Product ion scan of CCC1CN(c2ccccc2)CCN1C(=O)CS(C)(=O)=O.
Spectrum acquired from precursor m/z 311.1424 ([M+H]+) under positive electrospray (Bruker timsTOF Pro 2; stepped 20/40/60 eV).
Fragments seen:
[m_z 311.1429, rel 100, id C15H23N2O3S+ | m_z 164.0384, rel 28, id C5H10NO3S+ | m_z 85.0531, rel 19, id C4H7NO+ | m_z 148.1129, rel 13, id C10H14N+ | m_z 106.0660, rel 12, id C7H8N+ | m_z 100.0401, rel 8 | m_z 191.1551, rel 8, id C12H19N2+ | m_z 120.0816, rel 5, id C8H10N+ | m_z 118.0659, rel 5, id C8H8N+ | m_z 269.0966, rel 3, id C12H17N2O3S+ | m_z 132.0814, rel 2, id C9H10N+]
CCS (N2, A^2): 169.9
